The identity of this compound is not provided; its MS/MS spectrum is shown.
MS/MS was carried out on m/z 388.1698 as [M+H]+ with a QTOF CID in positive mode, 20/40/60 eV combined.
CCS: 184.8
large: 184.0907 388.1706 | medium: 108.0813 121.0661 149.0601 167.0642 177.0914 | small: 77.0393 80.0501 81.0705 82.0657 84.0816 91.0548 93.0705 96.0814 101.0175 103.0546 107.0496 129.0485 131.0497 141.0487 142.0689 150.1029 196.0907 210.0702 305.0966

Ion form [M+H]+; neutral M computed as 388.1698 - 1.0073 = 387.1625.
93 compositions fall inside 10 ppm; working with C20H25N3O3S (+2.2 ppm; RDBE 10).
Fragment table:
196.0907 C9H14N3S+, loss of C11H12O3
184.0907 C8H14N3S+, loss of C12H12O3
177.0914 C11H13O2+, loss of C9H13N3OS
167.0642 C8H11N2S+, loss of C12H15NO3
149.0601 C9H9O2+, loss of C11H17N3OS
121.0661 C8H9O+, loss of C12H17N3O2S
103.0546 C8H7+, loss of C12H19N3O3S
91.0548 C7H7+, loss of C13H19N3O3S; benzyl/tropylium
82.0657 C5H8N+, loss of C15H18N2O3S
The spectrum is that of 6-ethoxy-N-[5-(piperidin-4-yl)-1,3-thiazol-2-yl]-3,4-dihydro-2H-1-benzopyran-3-carboxamide, C20H25N3O3S, SMILES CCOc1ccc2c(c1)CC(C(=O)Nc1ncc(C3CCNCC3)s1)CO2.
Stereochemistry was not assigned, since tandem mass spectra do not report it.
